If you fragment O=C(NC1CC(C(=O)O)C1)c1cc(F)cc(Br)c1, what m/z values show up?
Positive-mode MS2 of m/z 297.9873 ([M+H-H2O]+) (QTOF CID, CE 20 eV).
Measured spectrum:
30-100%:
200.936 [C7H3BrFO+], 297.988 [C12H10BrFNO2+]
5-30%:
71.049 [C4H7O+], 99.044 [C5H7O2+], 175.079 [C11H10FN+], 253.962 [C10H6BrFNO+]
0-5%:
253.998 [C11H10BrFN+]
